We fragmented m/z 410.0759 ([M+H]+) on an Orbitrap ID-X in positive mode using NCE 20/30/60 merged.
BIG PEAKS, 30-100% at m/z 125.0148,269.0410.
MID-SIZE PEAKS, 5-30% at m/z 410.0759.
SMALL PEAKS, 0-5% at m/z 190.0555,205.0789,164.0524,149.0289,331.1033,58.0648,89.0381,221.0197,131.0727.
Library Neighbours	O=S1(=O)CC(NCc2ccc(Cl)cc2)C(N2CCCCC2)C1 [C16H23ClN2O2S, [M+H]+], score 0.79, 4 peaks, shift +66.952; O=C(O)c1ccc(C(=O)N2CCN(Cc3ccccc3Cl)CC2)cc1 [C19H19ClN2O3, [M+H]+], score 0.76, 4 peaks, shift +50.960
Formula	C18H20ClN3O2S2
Fragments	269.0410 C11H13N2O2S2+, 205.0789 C11H13N2S+, 190.0555 C10H10N2S+, 125.0148 C7H6Cl+
Class	Halobenzenes
Name	N-[(4-CHLOROPHENYL)METHYL]-4-(3,4-DIMETHYL-1H-PYRAZOL-5-YL)-2,5-DIMETHYLTHIOPHENE-3-SULFONAMIDE
Smiles	Cc1[nH]nc(-c2c(C)sc(C)c2S(=O)(=O)NCc2ccc(Cl)cc2)c1C
